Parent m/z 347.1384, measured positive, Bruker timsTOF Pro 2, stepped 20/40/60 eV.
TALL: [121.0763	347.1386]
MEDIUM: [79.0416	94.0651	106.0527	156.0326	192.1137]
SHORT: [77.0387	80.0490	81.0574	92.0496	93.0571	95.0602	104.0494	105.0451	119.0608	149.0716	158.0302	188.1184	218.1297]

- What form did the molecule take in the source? [M+H]+
- Neutral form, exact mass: 346.1309
- Give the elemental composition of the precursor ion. C16H20ClN6O+
- Annotate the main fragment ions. 192.1137 C10H14N3O+; 156.0326 C6H7ClN3+; 149.0716 C8H9N2O+; 121.0763 C7H9N2+; 106.0527 C6H6N2+; 92.0496 C6H6N+; 80.0490 C5H6N+; 79.0416 C5H5N+
- Propose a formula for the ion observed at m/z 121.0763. C7H9N2+
- Neutral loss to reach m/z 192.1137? C6H6ClN3
- Neutral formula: C16H19ClN6O
- Count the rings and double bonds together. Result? 10
- Can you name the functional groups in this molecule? amide, aniline nitrogen, pyridine, piperazine, pyrimidine, aryl chloride
- Structure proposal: c1cc(N(C)C)cc(C(=O)N2CCN(c3ncncc3Cl)CC2)n1
